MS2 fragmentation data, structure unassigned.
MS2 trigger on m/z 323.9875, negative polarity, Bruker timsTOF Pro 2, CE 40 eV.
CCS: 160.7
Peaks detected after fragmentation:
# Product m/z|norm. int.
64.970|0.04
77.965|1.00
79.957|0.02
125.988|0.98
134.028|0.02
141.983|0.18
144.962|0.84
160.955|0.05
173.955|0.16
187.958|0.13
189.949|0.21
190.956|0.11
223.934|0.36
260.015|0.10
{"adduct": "[M-H]-", "formula": "C11H13Cl2NO4S", "smiles": "CC(C)C(NS(=O)(=O)c1c(Cl)cccc1Cl)C(=O)O"}
